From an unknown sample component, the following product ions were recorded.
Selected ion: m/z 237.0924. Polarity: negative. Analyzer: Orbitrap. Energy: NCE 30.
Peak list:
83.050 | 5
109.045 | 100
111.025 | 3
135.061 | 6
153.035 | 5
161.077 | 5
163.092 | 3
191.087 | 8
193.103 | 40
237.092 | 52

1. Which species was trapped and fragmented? [M-H]-
2. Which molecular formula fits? C13H15FO3
3. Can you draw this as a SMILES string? O=C(O)C1(Cc2ccc(F)cc2)CCCCO1
